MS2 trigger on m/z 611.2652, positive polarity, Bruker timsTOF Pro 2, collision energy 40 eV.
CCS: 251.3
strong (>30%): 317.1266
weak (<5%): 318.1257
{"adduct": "[2M+Na]+", "neutral_mass": "294.1368", "formula": "C18H18N2O2"}
